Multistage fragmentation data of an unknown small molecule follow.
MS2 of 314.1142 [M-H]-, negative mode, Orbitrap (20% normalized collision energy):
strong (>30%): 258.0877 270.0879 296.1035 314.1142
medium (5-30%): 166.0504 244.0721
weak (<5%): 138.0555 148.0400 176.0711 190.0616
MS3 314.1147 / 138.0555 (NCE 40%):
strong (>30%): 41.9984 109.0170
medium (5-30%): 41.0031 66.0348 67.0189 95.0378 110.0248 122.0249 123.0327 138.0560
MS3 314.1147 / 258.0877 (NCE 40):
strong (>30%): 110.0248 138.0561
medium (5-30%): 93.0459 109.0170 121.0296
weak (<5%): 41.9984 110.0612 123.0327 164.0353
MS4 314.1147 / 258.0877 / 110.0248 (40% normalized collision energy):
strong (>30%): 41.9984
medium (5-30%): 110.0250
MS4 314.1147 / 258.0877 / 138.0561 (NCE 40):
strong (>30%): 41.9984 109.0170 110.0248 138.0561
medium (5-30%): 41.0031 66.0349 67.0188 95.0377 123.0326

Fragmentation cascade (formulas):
C16H16N3O4-, minus C9H8N2O2 gives C7H8NO2-
C16H16N3O4-, minus C3H4O gives C13H12N3O3-, minus C8H8N2O gives C5H4NO2-
C16H16N3O4-, minus C3H4O gives C13H12N3O3-, minus C6H4N2O gives C7H8NO2-
formula	C16H17N3O4
smiles	CC(C(=O)Nc1ccncc1)N1C(=O)C2C3CCC(O3)C2C1=O
